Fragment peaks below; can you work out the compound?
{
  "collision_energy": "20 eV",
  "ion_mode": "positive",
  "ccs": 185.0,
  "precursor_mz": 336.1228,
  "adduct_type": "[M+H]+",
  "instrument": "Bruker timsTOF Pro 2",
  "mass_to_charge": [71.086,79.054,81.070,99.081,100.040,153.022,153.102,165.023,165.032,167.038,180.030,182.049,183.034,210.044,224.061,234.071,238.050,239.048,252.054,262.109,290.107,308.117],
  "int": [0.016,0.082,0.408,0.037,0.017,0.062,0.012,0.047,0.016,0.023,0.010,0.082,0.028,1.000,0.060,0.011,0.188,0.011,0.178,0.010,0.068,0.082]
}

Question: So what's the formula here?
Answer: C15H18ClN5O2
Question: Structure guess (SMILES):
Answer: CC1(C)CC(NC(=O)Cn2nnc(-c3ccc(Cl)cc3)n2)CO1
